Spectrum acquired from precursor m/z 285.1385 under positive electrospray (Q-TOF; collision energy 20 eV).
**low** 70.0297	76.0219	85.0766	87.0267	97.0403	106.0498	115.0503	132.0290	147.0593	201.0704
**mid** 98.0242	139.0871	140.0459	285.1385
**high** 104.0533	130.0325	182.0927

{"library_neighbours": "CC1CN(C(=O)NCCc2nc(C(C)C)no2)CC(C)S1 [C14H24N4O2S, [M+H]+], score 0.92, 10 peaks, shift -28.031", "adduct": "[M+H]+", "formula": "C12H20N4O2S", "precursor_ion": "C12H21N4O2S+", "fragments": "182.0927 C8H12N3O2+, 147.0593 C5H11N2OS+, 140.0459 C5H6N3O2+, 139.0871 C7H11N2O+, 130.0325 C5H8NOS+, 104.0533 C4H10NS+", "smiles": "CC(C)c1noc(CCNC(=O)N2CCSCC2)n1"}
